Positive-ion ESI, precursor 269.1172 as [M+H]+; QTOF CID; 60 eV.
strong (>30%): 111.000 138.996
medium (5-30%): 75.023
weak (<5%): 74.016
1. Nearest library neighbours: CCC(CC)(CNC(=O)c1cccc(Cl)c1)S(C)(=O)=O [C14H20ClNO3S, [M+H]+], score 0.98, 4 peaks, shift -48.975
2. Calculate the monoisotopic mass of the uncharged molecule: 268.1091
3. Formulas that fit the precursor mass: C12H17ClN4O (+3.1 ppm), C14H17FO4 (-4.3 ppm), C15H15F3O (+9.0 ppm); 26 CHNOPSFCl formulas within 10 ppm
4. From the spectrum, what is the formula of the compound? C12H17ClN4O
5. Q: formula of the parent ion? C12H18ClN4O+
6. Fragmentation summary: 138.996 C7H4ClO+; 111.000 C6H4Cl+; 75.023 C6H3+
7. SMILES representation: CCNC(N)=NCCNC(=O)c1ccc(Cl)cc1
